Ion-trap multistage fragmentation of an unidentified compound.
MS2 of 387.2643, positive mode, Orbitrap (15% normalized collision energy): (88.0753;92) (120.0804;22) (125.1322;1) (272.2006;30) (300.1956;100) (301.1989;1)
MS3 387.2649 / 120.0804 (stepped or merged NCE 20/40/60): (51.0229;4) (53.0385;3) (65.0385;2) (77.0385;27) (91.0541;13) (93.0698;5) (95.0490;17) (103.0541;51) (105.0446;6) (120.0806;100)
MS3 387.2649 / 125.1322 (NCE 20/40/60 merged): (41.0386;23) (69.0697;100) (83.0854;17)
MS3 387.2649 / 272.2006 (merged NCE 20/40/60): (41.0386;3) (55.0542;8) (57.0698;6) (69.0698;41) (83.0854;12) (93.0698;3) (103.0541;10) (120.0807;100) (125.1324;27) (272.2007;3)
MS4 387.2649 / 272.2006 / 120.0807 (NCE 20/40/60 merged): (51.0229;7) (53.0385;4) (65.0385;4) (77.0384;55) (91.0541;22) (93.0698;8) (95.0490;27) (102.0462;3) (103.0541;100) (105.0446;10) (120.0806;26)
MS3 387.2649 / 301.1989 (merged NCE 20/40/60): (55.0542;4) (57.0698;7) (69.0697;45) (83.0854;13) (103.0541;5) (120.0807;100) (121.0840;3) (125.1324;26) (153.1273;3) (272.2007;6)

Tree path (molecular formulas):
C23H35N2O3+, minus C15H25NO3 gives C8H10N+
C23H35N2O3+, minus C14H18N2O3 gives C9H17+
C23H35N2O3+, minus C5H9NO2 gives C18H26NO+, minus C10H16O gives C8H10N+
ADDUCT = [M+H]+
FORMULA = C23H34N2O3
SMILES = CC(C)C1CCC(C(=O)NC(Cc2ccccc2)C(=O)N2CCOCC2)CC1
